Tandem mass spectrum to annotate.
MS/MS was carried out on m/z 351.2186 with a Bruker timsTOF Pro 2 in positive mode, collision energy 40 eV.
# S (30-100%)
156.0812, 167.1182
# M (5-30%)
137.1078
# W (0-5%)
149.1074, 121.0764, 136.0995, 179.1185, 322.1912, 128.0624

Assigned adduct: [M+H]+. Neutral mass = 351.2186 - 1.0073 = 350.2113 Da.
10 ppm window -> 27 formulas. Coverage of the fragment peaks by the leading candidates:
C18H27FN4O2 -1.4 ppm, 99%
C21H26N4O +1.9 ppm, 100%
C19H31N2O2P -2.8 ppm, 99%
C14H23FN10 +6.3 ppm, 75%
C18H30N4OS -7.7 ppm, 99%
Tied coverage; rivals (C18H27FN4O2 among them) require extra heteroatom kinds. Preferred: C21H26N4O, +1.9 ppm, RDBE 11.
Major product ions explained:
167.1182 C9H15N2O+, loss of C12H12N2
156.0812 C11H10N+, loss of C10H17N3O
149.1074 C9H13N2+, loss of C12H14N2O
137.1078 C8H13N2+, loss of C13H14N2O
These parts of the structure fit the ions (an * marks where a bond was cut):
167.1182 *C1CCOC1c1nccn1CC
156.0812 *Cc1ccc2nc(C)ccc2c1
Match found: C21H26N4O / CCn1ccnc1C1OCCC1CNCc1ccc2nc(C)ccc2c1
